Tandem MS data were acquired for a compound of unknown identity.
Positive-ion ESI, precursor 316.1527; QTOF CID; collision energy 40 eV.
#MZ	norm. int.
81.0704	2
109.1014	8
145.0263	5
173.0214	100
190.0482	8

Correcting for [M+H]+, the parent compound comes out at 316.1527 - 1.0073 = 315.1454 Da.
Mass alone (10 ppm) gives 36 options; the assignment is C16H20F3NO2, error +2.6 ppm, RDBE 6.
Candidate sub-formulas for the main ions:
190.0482 C8H7F3NO+, loss of C8H14O
173.0214 C8H4F3O+, loss of C8H17NO
145.0263 C7H4F3+, loss of C9H17NO2
109.1014 C8H13+, loss of C8H8F3NO2
Assigned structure O=C(NCC1CCCC(CO)C1)c1cccc(C(F)F)c1F; molecular formula C16H20F3NO2.
